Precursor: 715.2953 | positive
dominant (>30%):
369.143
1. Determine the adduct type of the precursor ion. [2M+Na]+
2. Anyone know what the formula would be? C18H22N2O5
3. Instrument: Bruker timsTOF Pro 2
4. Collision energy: 20 eV
5. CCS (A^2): 254.7
